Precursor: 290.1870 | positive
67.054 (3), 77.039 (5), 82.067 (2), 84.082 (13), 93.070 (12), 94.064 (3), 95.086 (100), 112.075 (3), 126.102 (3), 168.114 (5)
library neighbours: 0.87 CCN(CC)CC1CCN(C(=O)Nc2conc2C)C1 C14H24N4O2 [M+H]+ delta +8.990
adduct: [M+H]+
formula: C16H23N3O2
precursor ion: C16H24N3O2+
groups: amide; piperidine
smiles: Cc1noc(C2CCN(C(=O)C3CC4CCC3C4)CC2)n1
instrument: Bruker timsTOF Pro 2
collision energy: 60 eV
ccs: 170.5
